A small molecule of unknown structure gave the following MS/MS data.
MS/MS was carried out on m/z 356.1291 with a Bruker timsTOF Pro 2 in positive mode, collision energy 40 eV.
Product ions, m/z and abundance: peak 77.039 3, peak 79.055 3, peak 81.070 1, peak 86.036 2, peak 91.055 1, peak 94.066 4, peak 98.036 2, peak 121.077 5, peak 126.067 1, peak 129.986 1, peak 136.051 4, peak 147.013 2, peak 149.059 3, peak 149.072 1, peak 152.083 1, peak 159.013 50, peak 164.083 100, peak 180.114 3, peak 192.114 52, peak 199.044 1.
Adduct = [M+H]+
Neutral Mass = 355.1211
Precursor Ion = C15H20ClFN5O2+
Fragments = 159.013 C6H5ClFN2+
Formula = C15H19ClFN5O2
Rdbe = 8
Groups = alcohol; aniline nitrogen; pyridine; aryl fluoride; aryl chloride
Smiles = CCn1c(C2CC(O)C(CNc3ncc(Cl)cc3F)C2)n[nH]c1=O
